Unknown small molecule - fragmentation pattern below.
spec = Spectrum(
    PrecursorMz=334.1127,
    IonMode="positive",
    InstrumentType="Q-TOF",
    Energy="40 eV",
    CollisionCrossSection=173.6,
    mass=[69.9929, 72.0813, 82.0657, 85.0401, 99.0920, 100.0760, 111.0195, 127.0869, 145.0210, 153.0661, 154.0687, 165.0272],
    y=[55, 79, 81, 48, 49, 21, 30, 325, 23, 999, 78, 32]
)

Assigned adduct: [M+H]+. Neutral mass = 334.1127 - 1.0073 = 333.1054 Da.
Taking C12H14F3N5O3 from the 65 candidates at 10 ppm (+1.6 ppm error, RDBE 7).
Which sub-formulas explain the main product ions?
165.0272 C5H4F3N2O+, loss of C7H11N3O2
153.0661 C7H9N2O2+, loss of C5H6F3N3O
127.0869 C6H11N2O+, loss of C6H4F3N3O2
99.0920 C5H11N2+, loss of C7H4F3N3O3
85.0401 C3H5N2O+, loss of C9H10F3N3O2
82.0657 C5H8N+, loss of C7H7F3N4O3
Structural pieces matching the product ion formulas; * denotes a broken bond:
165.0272 *C(C)c1nc(C(F)(F)F)no1
153.0661 *C(=O)Nc1cc(C(C)C)on1
127.0869 *Nc1cc(C(C)C)on1
85.0401 *NC(=O)NC(*)C
Identified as CC(C)c1cc(NC(=O)NC(C)c2nc(C(F)(F)F)no2)no1 (molecular formula C12H14F3N5O3).
